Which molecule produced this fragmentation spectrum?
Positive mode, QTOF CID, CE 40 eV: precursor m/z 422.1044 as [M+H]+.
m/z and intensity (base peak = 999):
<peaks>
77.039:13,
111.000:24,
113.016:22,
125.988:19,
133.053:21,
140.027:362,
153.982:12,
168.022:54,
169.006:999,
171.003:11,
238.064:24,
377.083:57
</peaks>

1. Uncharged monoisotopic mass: 421.0960
2. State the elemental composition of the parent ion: C20H22Cl2N3O3+
3. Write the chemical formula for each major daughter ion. 377.083 C19H19Cl2N2O2+; 169.006 C8H6ClO2+; 140.027 C7H7ClN+
4. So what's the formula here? C20H21Cl2N3O3
5. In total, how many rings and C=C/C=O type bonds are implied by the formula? 11
6. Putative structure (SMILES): COc1ccc(Cl)cc1C(=O)N1CCN(C(C(N)=O)c2ccc(Cl)cc2)CC1
7. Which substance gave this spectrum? 2-[4-(5-chloro-2-methoxybenzoyl)piperazin-1-yl]-2-(4-chlorophenyl)acetamide
